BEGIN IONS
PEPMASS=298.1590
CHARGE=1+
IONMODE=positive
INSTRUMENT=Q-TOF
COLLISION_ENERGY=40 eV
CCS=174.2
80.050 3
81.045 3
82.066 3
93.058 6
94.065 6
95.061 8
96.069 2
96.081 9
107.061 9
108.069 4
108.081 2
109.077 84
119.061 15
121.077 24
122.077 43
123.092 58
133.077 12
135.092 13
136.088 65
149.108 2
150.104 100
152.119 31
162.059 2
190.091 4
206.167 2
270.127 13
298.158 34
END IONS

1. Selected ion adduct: [M+H]+
2. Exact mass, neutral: 297.1511
3. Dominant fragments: 152.119 C8H14N3+, 150.104 C8H12N3+, 136.088 C7H10N3+, 123.092 C7H11N2+, 109.077 C6H9N2+
4. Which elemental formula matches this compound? C14H23N3O2S
5. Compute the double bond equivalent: 5
6. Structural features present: sulfonamide, pyrazole
7. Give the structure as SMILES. Cn1ncc2c1CCCN(S(=O)(=O)CCC1CCC1)C2
8. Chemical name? 5-(2-cyclobutylethanesulfonyl)-1-methyl-1H,4H,5H,6H,7H,8H-pyrazolo[4,3-c]azepine
